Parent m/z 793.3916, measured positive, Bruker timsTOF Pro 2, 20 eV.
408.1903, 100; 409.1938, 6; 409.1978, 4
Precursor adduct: [2M+Na]+. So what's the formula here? C21H27N3O4. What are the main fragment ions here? 408.1903 C21H27N3NaO4+.
